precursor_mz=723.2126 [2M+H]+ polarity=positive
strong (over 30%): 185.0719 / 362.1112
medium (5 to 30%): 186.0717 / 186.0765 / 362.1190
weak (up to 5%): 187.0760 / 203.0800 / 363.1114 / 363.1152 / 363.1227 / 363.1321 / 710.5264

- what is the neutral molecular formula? C18H14F3N3O2
- Annotate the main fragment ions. 362.1112 C18H15F3N3O2+
- RDBE: 12
- Give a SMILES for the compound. Cc1cc(C(=O)Nc2ccc(OC(F)(F)F)cc2)nn1-c1ccccc1
- Which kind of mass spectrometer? Bruker timsTOF Pro 2
- Energy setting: 40 eV
- Collision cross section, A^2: 267.6
